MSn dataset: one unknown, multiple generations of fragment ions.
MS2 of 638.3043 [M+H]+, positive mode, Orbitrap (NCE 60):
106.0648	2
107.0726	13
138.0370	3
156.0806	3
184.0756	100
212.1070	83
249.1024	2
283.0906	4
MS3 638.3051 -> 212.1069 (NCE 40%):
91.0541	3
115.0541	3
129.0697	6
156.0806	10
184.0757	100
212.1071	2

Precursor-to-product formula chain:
C38H44N3O4S+ -(C24H30N2O3S)-> C14H14NO+
{"formula": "C38H43N3O4S", "smiles": "c1(COc2ccc3c(c2)c(SC(C)(C)C)c(CC(C)(C)C(=O)O)n3Cc2ccc(-c3ccc(OCC)nc3)cc2)ccc(C)cn1", "name": "Fiboflapon"}
